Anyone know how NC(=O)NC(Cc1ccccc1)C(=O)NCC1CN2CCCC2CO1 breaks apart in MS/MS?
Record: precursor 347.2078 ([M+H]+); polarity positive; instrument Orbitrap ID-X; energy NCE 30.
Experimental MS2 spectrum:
faint [0-5%]: 114.0913 [C6H12NO+] | moderate [5-30%]: 120.0807 [C8H10N+] 140.1069 [C8H14NO+] 163.0865 [C9H11N2O+] 167.1179 [C9H15N2O+] 330.1808 [C18H24N3O3+] 347.2073 [C18H27N4O3+] | intense [30-100%]: 157.1334 [C8H17N2O+] 304.2018 [C17H26N3O2+]
